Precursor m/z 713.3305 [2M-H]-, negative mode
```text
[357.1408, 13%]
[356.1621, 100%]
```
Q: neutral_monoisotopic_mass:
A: 357.1689
Q: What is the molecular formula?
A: C19H23N3O4
Q: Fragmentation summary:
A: 356.1621 C19H22N3O4-
Q: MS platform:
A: Bruker timsTOF Pro 2
Q: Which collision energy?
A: stepped 20/40/60 eV
Q: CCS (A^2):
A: 265.8
